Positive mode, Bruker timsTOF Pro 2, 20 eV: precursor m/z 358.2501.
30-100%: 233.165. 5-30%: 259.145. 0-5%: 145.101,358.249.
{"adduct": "[M+H]+", "formula": "C21H31N3O2", "precursor_ion": "C21H32N3O2+", "smiles": "O=C(CCNC(=O)NC1CCCCC1)NCC1(c2ccccc2)CCC1"}
